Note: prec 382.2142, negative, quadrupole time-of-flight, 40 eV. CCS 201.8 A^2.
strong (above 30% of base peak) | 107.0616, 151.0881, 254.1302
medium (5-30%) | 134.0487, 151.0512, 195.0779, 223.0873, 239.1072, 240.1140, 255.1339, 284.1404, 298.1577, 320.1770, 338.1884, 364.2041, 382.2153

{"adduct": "[M-H]-", "formula": "C22H29N3O3", "precursor_ion": "C22H28N3O3-", "fragments": "254.1302 C15H16N3O-; 151.0881 C8H11N2O-; 107.0616 C6H7N2-", "rdbe": "10", "smiles": "c1ccccc1CN(CC1(O)CCCC1)C(=O)c1n[nH]c2c1CC(C)OC2C"}
